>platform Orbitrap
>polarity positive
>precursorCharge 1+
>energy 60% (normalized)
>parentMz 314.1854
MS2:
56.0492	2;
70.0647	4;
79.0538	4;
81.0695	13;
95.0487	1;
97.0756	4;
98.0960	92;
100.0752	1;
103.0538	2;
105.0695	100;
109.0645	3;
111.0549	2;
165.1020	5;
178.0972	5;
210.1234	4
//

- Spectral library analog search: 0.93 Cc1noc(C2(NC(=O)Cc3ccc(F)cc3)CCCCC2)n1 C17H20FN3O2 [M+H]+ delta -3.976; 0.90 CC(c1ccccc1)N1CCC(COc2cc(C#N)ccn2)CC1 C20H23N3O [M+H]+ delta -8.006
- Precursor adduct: [M+H]+
- what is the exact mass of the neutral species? 313.1790
- Chemical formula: C18H23N3O2
- Deduced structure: n1c(C)noc1C1(NC(=O)Cc2ccccc2C)CCCCC1
